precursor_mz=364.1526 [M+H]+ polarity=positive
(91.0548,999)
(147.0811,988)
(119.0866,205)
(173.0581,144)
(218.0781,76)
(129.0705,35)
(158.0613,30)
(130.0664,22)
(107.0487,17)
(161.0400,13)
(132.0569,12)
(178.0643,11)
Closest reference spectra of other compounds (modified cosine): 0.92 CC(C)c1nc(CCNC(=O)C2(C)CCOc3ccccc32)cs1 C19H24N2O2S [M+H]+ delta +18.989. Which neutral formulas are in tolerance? C12H27FNO8P (-1.4 ppm), C20H20F3NO2 (+2.0 ppm), C11H26FN3O7S (-6.1 ppm), C10H24ClF2N7OS (+9.3 ppm), C16H16F3N7 (+9.3 ppm); 81 CHNOPSFCl formulas within 10 ppm. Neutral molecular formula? C20H20F3NO2. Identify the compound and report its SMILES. CC1COc2ccccc2C1NC(=O)Cc1cccc(CC(F)(F)F)c1. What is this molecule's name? N-(3-methyl-3,4-dihydro-2H-1-benzopyran-4-yl)-2-[3-(2,2,2-trifluoroethyl)phenyl]acetamide. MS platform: Bruker timsTOF Pro 2. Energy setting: 40 eV. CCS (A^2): 177.7.
